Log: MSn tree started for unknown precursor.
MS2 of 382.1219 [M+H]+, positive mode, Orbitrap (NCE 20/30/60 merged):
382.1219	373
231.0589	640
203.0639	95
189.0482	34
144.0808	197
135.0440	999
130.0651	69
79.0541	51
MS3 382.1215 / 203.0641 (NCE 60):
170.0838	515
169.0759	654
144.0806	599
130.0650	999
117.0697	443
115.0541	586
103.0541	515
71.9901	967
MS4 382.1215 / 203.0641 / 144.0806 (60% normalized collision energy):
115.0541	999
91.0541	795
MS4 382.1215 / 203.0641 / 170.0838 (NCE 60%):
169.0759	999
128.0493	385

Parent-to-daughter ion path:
C20H20N3O3S+, minus C9H9NO3 gives C11H11N2S+, minus CHNS gives C10H10N+
C20H20N3O3S+, minus C9H9NO3 gives C11H11N2S+, minus HS gives C11H10N2+
MolecularFormula:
C20H19N3O3S
Give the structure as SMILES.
Cc1ccccc1-n1ccnc1SCC(=O)NCc1ccc2c(c1)OCO2
